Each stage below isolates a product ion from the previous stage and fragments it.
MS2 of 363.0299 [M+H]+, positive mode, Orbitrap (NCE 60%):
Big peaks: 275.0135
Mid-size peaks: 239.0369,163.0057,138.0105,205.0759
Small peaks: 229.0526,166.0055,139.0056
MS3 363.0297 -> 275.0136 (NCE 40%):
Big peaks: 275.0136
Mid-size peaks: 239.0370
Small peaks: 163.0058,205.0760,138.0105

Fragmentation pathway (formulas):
C17H13Cl2N2O3+ -(C3H4O3)-> C14H9Cl2N2+
Q: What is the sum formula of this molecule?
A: C17H12Cl2N2O3
Q: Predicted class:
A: 1,4-benzodiazepines
Q: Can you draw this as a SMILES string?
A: c12cc(Cl)ccc1NC(=O)C(OC(C)=O)N=C2c1ccccc1Cl
Q: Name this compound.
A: Lorazepam acetate
